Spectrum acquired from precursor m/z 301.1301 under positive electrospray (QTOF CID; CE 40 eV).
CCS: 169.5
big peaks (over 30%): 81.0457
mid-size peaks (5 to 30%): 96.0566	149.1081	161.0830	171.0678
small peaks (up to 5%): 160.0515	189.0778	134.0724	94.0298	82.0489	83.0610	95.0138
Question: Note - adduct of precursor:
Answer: [M+H]+
Question: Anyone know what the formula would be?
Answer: C15H16N4O3
Question: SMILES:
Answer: O=c1oc(-c2ccco2)nn1Cc1ccn(C2CCCC2)n1
